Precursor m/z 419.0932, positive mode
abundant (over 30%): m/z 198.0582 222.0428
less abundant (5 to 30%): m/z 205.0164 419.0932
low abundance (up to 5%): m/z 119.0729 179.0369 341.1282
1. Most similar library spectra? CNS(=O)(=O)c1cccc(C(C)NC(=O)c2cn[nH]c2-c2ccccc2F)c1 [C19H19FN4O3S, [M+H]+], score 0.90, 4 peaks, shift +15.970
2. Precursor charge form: [M+H]+
3. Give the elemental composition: C19H19ClN4O3S
4. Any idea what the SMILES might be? c1cc(Cl)ccc1-c1[nH]ncc1C(=O)NC(C)c1cccc(NS(C)(=O)=O)c1
5. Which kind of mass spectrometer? Orbitrap ID-X
6. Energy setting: NCE 20
